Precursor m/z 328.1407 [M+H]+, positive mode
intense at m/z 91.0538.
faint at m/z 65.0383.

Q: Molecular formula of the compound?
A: C16H17N5O3
Q: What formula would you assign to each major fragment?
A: 91.0538 C7H7+
Q: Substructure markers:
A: 91.0538 = benzyl/tropylium
Q: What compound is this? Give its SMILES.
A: CCOC(=O)C(C)n1cnc2c(nnn2Cc2ccccc2)c1=O
Q: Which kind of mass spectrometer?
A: Orbitrap ID-X
Q: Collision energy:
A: NCE 60
